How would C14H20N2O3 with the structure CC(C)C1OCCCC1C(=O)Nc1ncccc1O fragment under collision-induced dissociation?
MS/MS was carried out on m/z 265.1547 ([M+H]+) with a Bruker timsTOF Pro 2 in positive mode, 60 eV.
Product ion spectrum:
**strong (over 30%)** 111.056 [C5H7N2O+] 94.029 [C5H4NO+] 93.045 [C5H5N2+]
**medium (5 to 30%)** 137.035 [C6H5N2O2+] 81.070 [C6H9+] 79.055 [C6H7+] 71.050 [C4H7O+] 66.035 [C4H4N+]
**weak (up to 5%)** 147.056 [C8H7N2O+] 112.040 [C5H6NO2+] 84.045 [C4H6NO+] 83.061 [C4H7N2+] 82.030 [C4H4NO+] 77.040 [C6H5+] 67.055 [C5H7+] 67.019 [C4H3O+]
CCS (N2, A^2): 162.2
